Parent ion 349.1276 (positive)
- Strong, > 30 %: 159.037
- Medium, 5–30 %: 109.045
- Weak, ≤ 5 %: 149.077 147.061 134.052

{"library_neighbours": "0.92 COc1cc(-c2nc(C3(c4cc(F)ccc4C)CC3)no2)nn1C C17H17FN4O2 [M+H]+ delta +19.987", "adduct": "[M+H]+", "formula": "C17H15F3N4O", "fragments": "109.045 C7H6F+", "smiles": "Cc1ccc(F)cc1C1(c2noc(-c3cc(C(F)F)n(C)n3)n2)CC1", "instrument": "Bruker timsTOF Pro 2", "collision_energy": "40 eV", "ccs": "178.4"}
